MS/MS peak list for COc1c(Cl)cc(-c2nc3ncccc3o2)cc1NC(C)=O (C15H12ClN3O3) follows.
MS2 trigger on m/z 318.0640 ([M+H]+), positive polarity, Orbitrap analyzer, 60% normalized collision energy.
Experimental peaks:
233.0110 4
233.0355 6
234.0191 5
261.0299 100
286.0380 9 C14H9ClN3O2+
288.0172 91 C13H7ClN3O3+
302.0327 4 C14H9ClN3O3+
